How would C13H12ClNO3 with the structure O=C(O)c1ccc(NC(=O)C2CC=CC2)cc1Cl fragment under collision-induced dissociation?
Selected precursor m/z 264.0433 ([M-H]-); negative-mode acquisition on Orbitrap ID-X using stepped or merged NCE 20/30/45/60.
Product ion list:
> peak 41.9982 I=0.03 "CNO-"
> peak 90.0346 I=0.03 "C6H4N-"
> peak 126.0113 I=0.13 "C6H5ClN-"
> peak 161.0111 I=0.04 "C8H3NO3-"
> peak 170.0009 I=0.04 "C7H5ClNO2-"
> peak 184.0763 I=0.09 "C12H10NO-"
> peak 220.0527 I=0.32 "C12H11ClNO-"
> peak 264.0424 I=1.00 "C13H11ClNO3-"
